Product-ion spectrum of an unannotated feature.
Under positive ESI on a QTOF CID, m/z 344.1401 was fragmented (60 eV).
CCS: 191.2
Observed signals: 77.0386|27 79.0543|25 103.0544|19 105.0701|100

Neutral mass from [M+H]+: 344.1401 - 1.0073 = 343.1328 Da.
formula_candidates=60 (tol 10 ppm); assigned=C21H17N3O2; error=+2.2 ppm; rdbe=15
Fragment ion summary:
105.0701 C8H9+, loss of C13H9N3O2
103.0544 C8H7+, loss of C13H11N3O2
79.0543 C6H7+, loss of C15H11N3O2
77.0386 C6H5+, loss of C15H13N3O2; phenyl
Each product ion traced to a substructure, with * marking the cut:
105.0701 *Cc1ccc(C)cc1
103.0544 *Cc1ccc(C)cc1
Structure: Cc1ccc(Cn2cccc(NC(=O)c3cccc(C#N)c3)c2=O)cc1 (C21H17N3O2).
